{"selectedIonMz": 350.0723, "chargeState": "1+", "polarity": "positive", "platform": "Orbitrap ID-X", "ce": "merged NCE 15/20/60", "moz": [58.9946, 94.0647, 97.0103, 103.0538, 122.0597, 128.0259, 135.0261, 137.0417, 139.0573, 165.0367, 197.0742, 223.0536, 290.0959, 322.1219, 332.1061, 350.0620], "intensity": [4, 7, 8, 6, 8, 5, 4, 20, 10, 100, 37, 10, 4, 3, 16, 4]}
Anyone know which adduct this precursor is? [M+H]+. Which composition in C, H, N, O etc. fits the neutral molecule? C16H16ClN3O2S. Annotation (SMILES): O=C(NNC(=O)c1csc2c1CCCC2)Nc1cccc(Cl)c1.
